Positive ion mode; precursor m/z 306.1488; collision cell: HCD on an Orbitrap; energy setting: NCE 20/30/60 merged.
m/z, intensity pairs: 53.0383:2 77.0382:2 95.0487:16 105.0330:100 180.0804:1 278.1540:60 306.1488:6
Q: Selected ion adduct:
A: [M+H-H2O]+
Q: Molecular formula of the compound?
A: C20H21NO3
Q: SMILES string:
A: O=C(OC1(C(=O)Nc2ccccc2)CCCCC1)c1ccccc1
